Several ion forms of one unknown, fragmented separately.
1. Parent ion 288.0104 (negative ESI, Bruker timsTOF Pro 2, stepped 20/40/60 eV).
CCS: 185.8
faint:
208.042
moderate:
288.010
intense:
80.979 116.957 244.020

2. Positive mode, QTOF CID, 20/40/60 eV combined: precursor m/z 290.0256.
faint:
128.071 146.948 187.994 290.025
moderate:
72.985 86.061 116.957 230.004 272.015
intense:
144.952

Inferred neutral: 289.0177 from 288.0104 as [M-H]-; 289.0183 from 290.0256 as [M+H]+
Question: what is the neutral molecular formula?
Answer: C11H12ClNO4S
Question: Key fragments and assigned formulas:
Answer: from the [M+H]+ precursor, 272.015 C11H11ClNO3S+, 230.004 C9H9ClNO2S+, 144.952 C5H2ClOS+, 116.957 C4H2ClS+, 86.061 C4H8NO+
Question: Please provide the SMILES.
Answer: O=C(O)CC1COCCN1C(=O)c1ccc(Cl)s1
Question: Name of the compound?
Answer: 2-[4-(5-chlorothiophene-2-carbonyl)morpholin-3-yl]acetic acid
